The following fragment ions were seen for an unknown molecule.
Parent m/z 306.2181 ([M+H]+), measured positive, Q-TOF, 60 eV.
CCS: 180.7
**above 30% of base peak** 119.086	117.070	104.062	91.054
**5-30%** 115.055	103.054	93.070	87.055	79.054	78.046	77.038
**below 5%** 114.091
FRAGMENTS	119.086 C9H11+; 104.062 C8H8+; 91.054 C7H7+
DIAGNOSTIC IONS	91.054 = benzyl/tropylium; 77.038 = phenyl
FORMULA	C17H27N3O2
RDBE	6
SMILES	C(C)(C)C(=O)NCCNC(=O)N(C)Cc1ccc(CC)cc1
